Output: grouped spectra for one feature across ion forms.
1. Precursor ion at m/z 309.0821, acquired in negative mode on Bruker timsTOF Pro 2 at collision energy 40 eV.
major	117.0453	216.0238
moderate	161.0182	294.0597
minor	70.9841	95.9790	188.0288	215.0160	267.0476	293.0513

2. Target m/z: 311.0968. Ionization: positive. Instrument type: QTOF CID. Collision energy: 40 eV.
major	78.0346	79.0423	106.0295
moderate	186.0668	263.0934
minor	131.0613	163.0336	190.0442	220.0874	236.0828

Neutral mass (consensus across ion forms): 310.0894 from 309.0821 as [M-H]-; 310.0895 from 311.0968 as [M+H]+
1. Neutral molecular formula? C16H14N4OS
2. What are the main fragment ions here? from the [M+H]+ precursor, 263.0934 C15H11N4O+, 186.0668 C10H8N3O+, 106.0295 C6H4NO+, 79.0423 C5H5N+, 78.0346 C5H4N+
3. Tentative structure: CSc1cnn(-c2ccccc2)c1NC(=O)c1cccnc1
